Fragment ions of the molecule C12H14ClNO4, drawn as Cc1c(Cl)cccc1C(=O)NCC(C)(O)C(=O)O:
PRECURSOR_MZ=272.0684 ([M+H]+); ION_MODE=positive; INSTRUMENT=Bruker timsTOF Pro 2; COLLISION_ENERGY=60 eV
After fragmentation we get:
over 30%: 89.0388 98.9998 125.0155. 5 to 30%: 90.0462. up to 5%: 72.9838 153.0106.
